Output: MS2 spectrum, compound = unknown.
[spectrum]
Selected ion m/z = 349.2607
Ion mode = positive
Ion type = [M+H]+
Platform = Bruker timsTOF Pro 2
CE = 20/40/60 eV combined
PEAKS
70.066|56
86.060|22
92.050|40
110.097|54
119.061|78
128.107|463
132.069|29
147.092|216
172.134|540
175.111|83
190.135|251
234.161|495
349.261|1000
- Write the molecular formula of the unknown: C19H32N4O2
- Structure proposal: Cc1ccncc1N1CCN(CC(O)CN2CC(C)OC(C)C2)CC1
